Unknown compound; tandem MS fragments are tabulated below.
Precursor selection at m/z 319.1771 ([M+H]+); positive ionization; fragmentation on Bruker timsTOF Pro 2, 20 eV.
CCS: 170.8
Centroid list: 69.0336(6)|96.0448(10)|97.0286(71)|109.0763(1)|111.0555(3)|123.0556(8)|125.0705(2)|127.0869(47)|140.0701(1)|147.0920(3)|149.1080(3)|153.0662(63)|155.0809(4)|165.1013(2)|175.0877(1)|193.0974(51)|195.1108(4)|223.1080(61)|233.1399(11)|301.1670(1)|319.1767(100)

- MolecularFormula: C16H22N4O3
- SMILES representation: CCn1nccc1C1OCCC1C(=O)N(C)Cc1cc(C)on1
- Record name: (2R,3R)-2-(1-ethyl-1H-pyrazol-5-yl)-N-methyl-N-[(5-methyl-1,2-oxazol-3-yl)methyl]oxolane-3-carboxamide
